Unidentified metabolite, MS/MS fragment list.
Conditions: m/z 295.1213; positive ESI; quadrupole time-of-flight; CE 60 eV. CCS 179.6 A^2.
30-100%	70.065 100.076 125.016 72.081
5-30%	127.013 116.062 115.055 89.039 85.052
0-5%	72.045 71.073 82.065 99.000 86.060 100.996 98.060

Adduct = [M+H]+
Neutral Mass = 294.1135
Precursor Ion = C15H20ClN2O2+
Fragments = 125.016 C7H6Cl+; 116.062 C9H8+; 100.076 C5H10NO+; 72.081 C4H10N+; 70.065 C4H8N+
Formula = C15H19ClN2O2
Smiles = CN1CCOC(C(=O)N2CC(c3ccc(Cl)cc3)C2)C1
Name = 2-[3-(4-chlorophenyl)azetidine-1-carbonyl]-4-methylmorpholine
